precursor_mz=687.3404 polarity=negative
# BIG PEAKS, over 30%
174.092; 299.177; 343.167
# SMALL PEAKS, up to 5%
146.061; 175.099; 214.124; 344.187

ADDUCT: [2M-H]-
NEUTRAL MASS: 344.1736
FORMULA: C19H24N2O4
FRAGMENTS: 343.167 C19H23N2O4-; 299.177 C18H23N2O2-; 214.124 C14H16NO-; 174.092 C11H12NO-
RDBE: 9
GROUPS: carboxylic acid; amide; lactam; benzene ring
SMILES: O=C(NC1(C(=O)O)CCCCC1)c1ccc(CN2CCCC2=O)cc1
INSTRUMENT: Bruker timsTOF Pro 2
COLLISION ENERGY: 60 eV
CCS: 261.2
